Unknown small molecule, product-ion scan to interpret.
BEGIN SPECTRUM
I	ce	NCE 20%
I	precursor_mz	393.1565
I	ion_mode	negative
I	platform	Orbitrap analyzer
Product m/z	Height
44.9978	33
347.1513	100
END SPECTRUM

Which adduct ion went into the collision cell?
[M+HCOO]-
What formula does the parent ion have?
C21H21N4O4-
Chemical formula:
C20H20N4O2
Sum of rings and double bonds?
13
Structure, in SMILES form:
CC(NC(=O)c1ccc(Nc2ncccn2)cc1)C(O)c1ccccc1
